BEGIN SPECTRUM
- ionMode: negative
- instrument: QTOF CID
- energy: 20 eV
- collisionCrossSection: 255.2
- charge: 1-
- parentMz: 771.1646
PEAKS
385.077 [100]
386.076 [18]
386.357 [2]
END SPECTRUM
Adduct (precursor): [2M-H]-. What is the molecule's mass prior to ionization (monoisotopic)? 386.0849. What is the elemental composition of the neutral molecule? C18H15FN4O3S.
